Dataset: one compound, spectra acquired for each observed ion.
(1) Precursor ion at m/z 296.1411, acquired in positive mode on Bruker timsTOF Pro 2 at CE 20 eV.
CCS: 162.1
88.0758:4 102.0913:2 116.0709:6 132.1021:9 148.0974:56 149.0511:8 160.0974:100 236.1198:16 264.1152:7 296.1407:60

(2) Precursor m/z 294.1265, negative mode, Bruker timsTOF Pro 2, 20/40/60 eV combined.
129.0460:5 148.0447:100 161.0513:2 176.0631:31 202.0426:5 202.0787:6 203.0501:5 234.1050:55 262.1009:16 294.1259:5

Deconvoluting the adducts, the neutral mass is 295.1338 from 296.1411 as [M+H]+; 295.1338 from 294.1265 as [M-H]-.
So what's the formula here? C14H18FN3O3
Main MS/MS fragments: from the [M-H]- precursor, 262.1009 C13H13FN3O2-, 234.1050 C12H13FN3O-, 202.0787 C11H9FN3-, 176.0631 C9H7FN3-, 148.0447 C8H5FN2-
What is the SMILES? COCCN(CC(=O)OC)Cc1nc2c(F)cccc2[nH]1
